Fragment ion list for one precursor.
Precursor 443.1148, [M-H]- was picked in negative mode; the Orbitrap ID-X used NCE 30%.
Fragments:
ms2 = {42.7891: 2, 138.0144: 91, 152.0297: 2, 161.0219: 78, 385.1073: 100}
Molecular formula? C21H23F3O5S. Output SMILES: CCOC(COc1ccc(C(F)(F)F)cc1)CSc1ccc(OCC(=O)O)c(C)c1. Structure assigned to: Seladelpar.
